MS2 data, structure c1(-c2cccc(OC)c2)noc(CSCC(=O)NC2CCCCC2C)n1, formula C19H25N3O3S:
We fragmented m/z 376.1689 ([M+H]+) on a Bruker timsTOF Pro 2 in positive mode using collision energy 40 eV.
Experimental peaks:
Peak m/z,Rel. Int.
90.0010,0.084
97.1015,0.294
104.0168,1.000
132.0115,0.030
134.0606,0.111
149.0715,0.307
161.0712,0.059
178.0326,0.092
186.0946,0.041
200.1102,0.162
207.0577,0.039
